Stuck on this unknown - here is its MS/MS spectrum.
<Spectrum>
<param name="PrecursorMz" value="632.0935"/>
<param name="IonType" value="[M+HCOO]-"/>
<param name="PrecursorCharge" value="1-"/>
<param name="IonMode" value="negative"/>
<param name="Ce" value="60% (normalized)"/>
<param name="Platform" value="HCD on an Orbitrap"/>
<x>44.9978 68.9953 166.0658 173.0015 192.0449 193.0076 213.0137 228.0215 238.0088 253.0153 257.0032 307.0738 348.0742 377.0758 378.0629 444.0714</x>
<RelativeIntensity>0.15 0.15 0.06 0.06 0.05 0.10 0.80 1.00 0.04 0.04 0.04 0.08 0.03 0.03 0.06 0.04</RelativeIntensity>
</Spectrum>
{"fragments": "166.0658 C12H8N-; 68.9953 CF3-", "formula": "C28H16ClF6N5O", "class": "Organic oxygen compounds > Organooxygen compounds > Carbonyl compounds", "groups": "ketone, benzene ring, pyridine, trifluoromethyl, aryl chloride", "smiles": "O=C(c1ccccc1Cl)c1cccnc1-c1nnn(Cc2cc(C(F)(F)F)cc(C(F)(F)F)c2)c1-c1ccncc1", "name": "Tradipitant"}
